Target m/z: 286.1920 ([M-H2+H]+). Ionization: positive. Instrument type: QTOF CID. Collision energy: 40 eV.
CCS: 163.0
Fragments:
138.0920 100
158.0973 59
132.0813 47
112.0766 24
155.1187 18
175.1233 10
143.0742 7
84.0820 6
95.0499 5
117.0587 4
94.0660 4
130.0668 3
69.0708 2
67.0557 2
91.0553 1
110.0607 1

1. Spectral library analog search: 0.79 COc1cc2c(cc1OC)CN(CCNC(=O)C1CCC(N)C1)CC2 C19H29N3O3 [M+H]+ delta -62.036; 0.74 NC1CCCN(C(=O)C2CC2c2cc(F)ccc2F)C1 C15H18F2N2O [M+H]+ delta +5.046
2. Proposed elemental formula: C17H25N3O
3. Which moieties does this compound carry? amide; primary amine; aniline nitrogen; benzene ring
4. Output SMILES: CC1Cc2ccccc2N1CCNC(=O)C1CCC(N)C1
